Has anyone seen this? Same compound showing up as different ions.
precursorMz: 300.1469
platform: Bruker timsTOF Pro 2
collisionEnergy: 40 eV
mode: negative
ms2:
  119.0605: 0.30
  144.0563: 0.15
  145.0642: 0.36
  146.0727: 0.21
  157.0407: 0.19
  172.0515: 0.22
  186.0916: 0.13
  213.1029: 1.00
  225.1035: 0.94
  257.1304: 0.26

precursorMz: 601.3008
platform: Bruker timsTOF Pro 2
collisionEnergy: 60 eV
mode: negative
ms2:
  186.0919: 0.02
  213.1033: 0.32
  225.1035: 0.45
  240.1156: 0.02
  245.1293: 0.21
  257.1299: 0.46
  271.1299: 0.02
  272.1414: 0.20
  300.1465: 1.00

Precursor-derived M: 301.1542 from 300.1469 as [M-H]-; 301.1540 from 601.3008 as [2M-H]-.
1. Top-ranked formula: C15H19N5O2
2. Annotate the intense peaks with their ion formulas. from the [M-H]- precursor, 186.0916 C12H12NO-; 145.0642 C10H9O-; 144.0563 C8H6N3-
3. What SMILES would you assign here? COCCC1(C(=O)Nc2ccc(Cc3nnn[nH]3)cc2)CC1
